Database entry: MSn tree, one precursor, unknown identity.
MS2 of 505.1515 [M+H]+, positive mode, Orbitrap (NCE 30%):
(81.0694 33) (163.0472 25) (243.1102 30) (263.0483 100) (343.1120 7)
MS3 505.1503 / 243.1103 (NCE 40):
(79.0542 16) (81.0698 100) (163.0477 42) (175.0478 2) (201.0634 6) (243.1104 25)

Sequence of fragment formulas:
C24H24F3N4O3S+, minus C12H10N2O3S gives C12H14F3N2+
What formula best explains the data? C24H23F3N4O3S. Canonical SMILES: NC(=O)c1cc(-c2ccc(S(=O)(=O)C3CCC(Nc4ccc(C(F)(F)F)cn4)CC3)cc2)ccn1. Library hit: CCR6 inhibitor 1.
